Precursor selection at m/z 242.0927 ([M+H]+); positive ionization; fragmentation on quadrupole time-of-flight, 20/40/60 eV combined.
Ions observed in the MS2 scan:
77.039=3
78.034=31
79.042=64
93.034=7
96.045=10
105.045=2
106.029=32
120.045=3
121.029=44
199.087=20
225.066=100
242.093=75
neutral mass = 241.0851
precursor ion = C13H12N3O2+
fragments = 225.066 C13H9N2O2+; 199.087 C12H11N2O+; 106.029 C6H4NO+; 79.042 C5H5N+; 78.034 C5H4N+; 77.039 C6H5+
neutral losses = H3N (ammonia) to 225.066; CHNO (isocyanic acid) to 199.087
formula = C13H11N3O2
groups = amide, benzene ring, pyridine
smiles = NC(=O)c1ccc(NC(=O)c2ccncc2)cc1
